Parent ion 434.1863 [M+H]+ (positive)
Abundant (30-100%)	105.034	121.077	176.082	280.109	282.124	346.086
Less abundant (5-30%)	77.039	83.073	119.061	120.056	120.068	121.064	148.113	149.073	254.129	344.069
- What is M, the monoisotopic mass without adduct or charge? 433.1784
- Formulas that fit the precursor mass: C20H27N5O4S (+1.5 ppm), C20H27F4N3OS (-4.8 ppm), C12H28FN7O7S (+8.1 ppm); 152 CHNOPSFCl formulas within 10 ppm
- Which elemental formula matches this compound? C20H27N5O4S
- SMILES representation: c1cc(S(=O)(=O)N2CCCC(c3cc(C(N)=O)[nH]n3)C2)ccc1C(=O)N(CC)CC
- MS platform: Bruker timsTOF Pro 2
- CE: 60 eV
- CCS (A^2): 285.5
